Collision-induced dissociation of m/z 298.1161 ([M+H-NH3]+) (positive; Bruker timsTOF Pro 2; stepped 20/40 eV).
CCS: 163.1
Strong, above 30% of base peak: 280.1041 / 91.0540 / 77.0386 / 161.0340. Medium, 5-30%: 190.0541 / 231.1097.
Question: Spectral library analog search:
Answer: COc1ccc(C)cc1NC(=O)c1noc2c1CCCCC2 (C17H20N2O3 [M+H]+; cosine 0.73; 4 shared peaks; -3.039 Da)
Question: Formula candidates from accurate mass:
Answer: C14H17F3N4O (-0.2 ppm), C17H16F2N4 (+3.4 ppm), C14H20F2N4S (-7.3 ppm), C12H25ClFN2O2P (+8.8 ppm); 41 CHNOPSFCl formulas within 10 ppm
Question: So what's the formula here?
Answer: C14H17F3N4O
Question: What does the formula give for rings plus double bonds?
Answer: 7
Question: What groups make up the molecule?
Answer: amide, primary amine, pyrimidine, trifluoromethyl
Question: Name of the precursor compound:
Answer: N-{3-aminospiro[3.3]heptan-1-yl}-4-methyl-6-(trifluoromethyl)pyrimidine-2-carboxamide
Question: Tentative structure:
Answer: Cc1cc(C(F)(F)F)nc(C(=O)NC2CC(N)C23CCC3)n1
